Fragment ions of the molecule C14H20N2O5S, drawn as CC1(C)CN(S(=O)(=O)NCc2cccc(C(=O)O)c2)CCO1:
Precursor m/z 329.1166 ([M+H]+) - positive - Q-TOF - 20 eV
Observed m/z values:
m/e  abundance  ion
329.118  0.27  C14H21N2O5S+
311.107  0.48  C14H19N2O4S+
257.060  0.13  C10H13N2O4S+
239.050  0.10  C10H11N2O3S+
178.053  0.14  C6H12NO3S+
150.056  0.17  C8H8NO2+
135.044  1.00  C8H7O2+
134.060  0.12  C8H8NO+
116.107  0.66  C6H14NO+
115.099  0.66  C6H13NO+
114.092  0.47  C6H12NO+
84.081  0.13  C5H10N+
